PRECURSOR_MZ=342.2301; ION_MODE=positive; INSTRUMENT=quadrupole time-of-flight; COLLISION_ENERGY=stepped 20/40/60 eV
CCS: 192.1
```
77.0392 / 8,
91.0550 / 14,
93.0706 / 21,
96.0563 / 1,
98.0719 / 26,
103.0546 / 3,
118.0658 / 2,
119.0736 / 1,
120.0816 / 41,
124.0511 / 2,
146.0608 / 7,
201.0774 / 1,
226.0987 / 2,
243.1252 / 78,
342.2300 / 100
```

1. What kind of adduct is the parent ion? [M+H]+
2. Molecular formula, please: C19H27N5O
3. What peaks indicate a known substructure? 91.0550 = benzyl/tropylium, 77.0392 = phenyl
4. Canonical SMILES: CC1CCCN(Cc2ccc(CNC(=O)Nc3cnn(C)c3)cc2)C1
